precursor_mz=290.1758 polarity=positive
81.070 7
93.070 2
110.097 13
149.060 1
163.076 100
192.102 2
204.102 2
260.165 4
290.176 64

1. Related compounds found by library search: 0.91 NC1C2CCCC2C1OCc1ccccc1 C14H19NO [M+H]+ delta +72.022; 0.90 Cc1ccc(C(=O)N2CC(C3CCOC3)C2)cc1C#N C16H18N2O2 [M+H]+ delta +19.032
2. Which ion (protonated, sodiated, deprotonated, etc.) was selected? [M+H]+
3. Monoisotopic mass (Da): 289.1678
4. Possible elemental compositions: C10H23N7OS (+0.2 ppm), C14H24FNO4 (-1.4 ppm), C17H23NO3 (+2.5 ppm), C15H25F2NS (+3.3 ppm), C7H21F2N7O3 (+3.9 ppm)
5. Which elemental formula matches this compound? C17H23NO3
6. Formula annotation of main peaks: 260.165 C16H22NO2+, 163.076 C10H11O2+, 110.097 C7H12N+, 81.070 C6H9+
7. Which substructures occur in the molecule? amide; benzene ring; piperidine
8. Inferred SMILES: CCOc1cc(C(=O)N2CCC3(CCO3)CC2)ccc1C
9. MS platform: Orbitrap ID-X
10. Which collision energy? NCE 20%
